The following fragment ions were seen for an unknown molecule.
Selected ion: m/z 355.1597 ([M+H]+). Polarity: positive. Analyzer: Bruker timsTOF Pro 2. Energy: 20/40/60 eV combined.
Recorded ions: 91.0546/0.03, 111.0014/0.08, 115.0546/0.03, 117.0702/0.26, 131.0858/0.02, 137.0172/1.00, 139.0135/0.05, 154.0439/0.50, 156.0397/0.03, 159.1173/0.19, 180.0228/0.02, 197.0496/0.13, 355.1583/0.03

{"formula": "C19H22N4OS", "name": "1-(4,4-dimethyl-1,2,3,4-tetrahydronaphthalen-1-yl)-3-({imidazo[2,1-b][1,3]thiazol-6-yl}methyl)urea", "smiles": "CC1(C)CCC(NC(=O)NCc2cn3ccsc3n2)c2ccccc21"}
